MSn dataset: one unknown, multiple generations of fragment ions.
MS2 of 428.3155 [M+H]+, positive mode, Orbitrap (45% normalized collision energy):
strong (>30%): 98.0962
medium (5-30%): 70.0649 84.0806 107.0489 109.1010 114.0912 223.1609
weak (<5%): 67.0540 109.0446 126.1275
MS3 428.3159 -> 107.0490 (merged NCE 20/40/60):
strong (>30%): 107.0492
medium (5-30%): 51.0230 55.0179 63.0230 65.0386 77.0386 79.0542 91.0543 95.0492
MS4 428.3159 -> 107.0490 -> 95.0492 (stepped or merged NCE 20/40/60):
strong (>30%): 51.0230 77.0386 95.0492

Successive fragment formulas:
C27H42NO3+ -(C20H35NO2)-> C7H7O+ -(C)-> C6H7O+
Which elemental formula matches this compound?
C27H41NO3
Assigned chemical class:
Steroidal alkaloids
Report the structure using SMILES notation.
CC1=C2CC3C(CC(=O)C4CC(O)CCC43C)C2CCC12OC1CC(C)CNC1C2C
Annotated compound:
Peimisine
Which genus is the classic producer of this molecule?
Fritillaria
